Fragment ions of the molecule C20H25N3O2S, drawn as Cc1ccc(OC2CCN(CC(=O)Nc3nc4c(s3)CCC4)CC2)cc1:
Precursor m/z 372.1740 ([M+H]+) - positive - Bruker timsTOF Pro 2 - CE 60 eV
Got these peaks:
Peak m/z	rel_int	Annotation
77.039	0.10	C6H5+
82.066	0.26	C5H8N+
91.055	0.65	C7H7+
93.071	0.19	C7H9+
96.082	0.74	C6H10N+
97.089	0.56	C6H11N+
105.071	1.00	C8H9+
121.066	0.76	C8H9O+
128.063	0.14	C10H8+
133.066	0.10	C9H9O+
133.102	0.24	C10H13+
141.049	0.29	C6H9N2S+
143.086	0.10	C11H11+
146.073	0.24
161.097	0.41	C11H13O+
204.139	0.37	C13H18NO+
Collision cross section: 200.8
